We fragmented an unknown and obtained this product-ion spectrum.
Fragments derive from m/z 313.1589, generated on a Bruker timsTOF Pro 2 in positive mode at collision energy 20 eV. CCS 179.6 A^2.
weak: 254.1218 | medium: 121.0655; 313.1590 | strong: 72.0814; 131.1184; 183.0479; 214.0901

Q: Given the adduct [M+H]+, what is the neutral mass? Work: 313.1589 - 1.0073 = 312.1516 Da.
Tolerance 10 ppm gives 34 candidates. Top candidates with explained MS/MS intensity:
C13H18F2N6O +1.9 ppm, 100%
C15H24N2O3S +2.8 ppm, 100%
C10H25ClN6OS +5.5 ppm, 74%
C8H21FN8O2S +7.7 ppm, 95%
Tied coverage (C15H24N2O3S / C13H18F2N6O). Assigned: C15H24N2O3S | +2.8 ppm | RDBE 5
Candidate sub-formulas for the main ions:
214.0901 C10H16NO2S+, loss of C5H9NO
183.0479 C9H11O2S+, loss of C6H14N2O
131.1184 C6H15N2O+, loss of C9H10O2S
121.0655 C8H9O+, loss of C7H16N2O2S
72.0814 C4H10N+, loss of C11H15NO3S
Assigned: 2-amino-N-[1-(4-methanesulfonylphenyl)ethyl]-N-methylpentanamide / C15H24N2O3S / CCCC(N)C(=O)N(C)C(C)c1ccc(S(C)(=O)=O)cc1
